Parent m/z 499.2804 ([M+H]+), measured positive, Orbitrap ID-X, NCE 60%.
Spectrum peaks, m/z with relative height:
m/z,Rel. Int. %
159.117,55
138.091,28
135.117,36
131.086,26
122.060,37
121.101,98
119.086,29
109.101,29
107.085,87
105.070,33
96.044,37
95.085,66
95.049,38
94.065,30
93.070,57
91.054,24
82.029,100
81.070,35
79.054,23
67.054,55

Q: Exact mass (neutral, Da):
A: 498.2730
Q: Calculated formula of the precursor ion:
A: C28H39N2O6+
Q: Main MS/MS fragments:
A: 82.029 C4H4NO+
Q: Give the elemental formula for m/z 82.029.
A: C4H4NO+
Q: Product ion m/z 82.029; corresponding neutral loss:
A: C24H35NO5
Q: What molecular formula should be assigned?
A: C28H38N2O6
Q: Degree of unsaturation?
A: 11
Q: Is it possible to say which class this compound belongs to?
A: Macrolides and analogues
Q: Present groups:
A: lactone
Q: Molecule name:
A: FW-04-806
Q: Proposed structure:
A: c1ncoc1CC1OC(=O)C(C)=CC(C)CC(C)C(Cc2cnco2)OC(=O)C(C)=CC(C)CC1C
